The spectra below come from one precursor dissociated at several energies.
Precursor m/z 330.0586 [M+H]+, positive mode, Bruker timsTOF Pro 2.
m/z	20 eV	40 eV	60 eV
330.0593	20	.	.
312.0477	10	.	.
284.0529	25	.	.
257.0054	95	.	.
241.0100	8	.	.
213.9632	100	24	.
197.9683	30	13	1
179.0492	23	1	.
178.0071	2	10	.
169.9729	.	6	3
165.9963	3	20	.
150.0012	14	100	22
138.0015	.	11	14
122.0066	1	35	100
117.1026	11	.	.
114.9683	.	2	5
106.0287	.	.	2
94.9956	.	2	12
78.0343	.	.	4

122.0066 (C6H4NS+) becomes the base peak at high energy, while 213.9632 (C7H4NO3S2+) holds that role at low energy.
1. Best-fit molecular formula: C12H15N3O4S2
2. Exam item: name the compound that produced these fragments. N-ethyl-2-(2-oxo-2,3-dihydro-1,3-benzothiazole-6-sulfonamido)propanamide
3. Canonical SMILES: CCNC(=O)C(C)NS(=O)(=O)c1ccc2[nH]c(=O)sc2c1
